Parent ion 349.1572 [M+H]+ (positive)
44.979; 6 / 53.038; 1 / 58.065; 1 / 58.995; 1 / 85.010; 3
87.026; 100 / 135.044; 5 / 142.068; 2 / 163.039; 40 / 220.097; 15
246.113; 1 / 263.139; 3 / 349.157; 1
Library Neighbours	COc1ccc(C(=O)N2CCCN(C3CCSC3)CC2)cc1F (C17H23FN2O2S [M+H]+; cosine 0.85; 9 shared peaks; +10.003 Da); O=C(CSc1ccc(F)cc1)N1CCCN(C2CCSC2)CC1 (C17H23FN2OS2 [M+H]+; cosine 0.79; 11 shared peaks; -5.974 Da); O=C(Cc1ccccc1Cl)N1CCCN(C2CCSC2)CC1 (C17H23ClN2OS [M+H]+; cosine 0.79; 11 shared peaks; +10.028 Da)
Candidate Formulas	C11H27ClFN4O3P (+1.7 ppm), C18H24N2O3S (-2.4 ppm), C9H26FN6O3PS (-2.7 ppm), C14H26ClN4O2P (+5.0 ppm); 36 CHNOPSFCl formulas within 5 ppm
Formula	C18H24N2O3S
Smiles	COC(=O)c1ccc(C(=O)N2CCCN(C3CCSC3)CC2)cc1
Name	methyl 4-[4-(thiolan-3-yl)-1,4-diazepane-1-carbonyl]benzoate
Instrument	Orbitrap ID-X
Collision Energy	NCE 45
